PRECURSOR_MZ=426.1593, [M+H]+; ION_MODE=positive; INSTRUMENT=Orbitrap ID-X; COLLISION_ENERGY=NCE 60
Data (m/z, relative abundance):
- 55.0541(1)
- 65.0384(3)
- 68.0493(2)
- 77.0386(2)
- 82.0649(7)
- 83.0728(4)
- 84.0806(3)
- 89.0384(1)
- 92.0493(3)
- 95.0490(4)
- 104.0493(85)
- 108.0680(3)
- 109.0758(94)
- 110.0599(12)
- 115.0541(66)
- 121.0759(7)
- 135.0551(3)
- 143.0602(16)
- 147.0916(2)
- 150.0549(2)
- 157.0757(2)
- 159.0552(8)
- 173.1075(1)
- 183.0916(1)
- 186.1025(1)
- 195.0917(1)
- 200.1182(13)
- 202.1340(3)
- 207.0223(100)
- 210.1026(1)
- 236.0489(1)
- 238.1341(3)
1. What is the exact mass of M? 425.1522
2. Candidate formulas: C21H23N5O3S (-0.3 ppm), C16H26F2N3O6P (-1.7 ppm), C15H26Cl2FN7O2 (+2.6 ppm), C14H25F5N3O4P (+4.1 ppm), C20H28Cl2F3NO (+4.7 ppm); 82 CHNOPSFCl formulas within 5 ppm
3. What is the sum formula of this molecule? C21H23N5O3S
4. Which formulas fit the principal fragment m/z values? 207.0223 C9H7N2O2S+, 143.0602 C9H7N2+, 109.0758 C6H9N2+
5. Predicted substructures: amide, sulfonamide, benzene ring, pyridine, piperidine, pyrazole
6. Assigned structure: Cc1ccc(NC(=O)C2CCCN(S(=O)(=O)c3cnn(-c4ccccc4)c3)C2)nc1
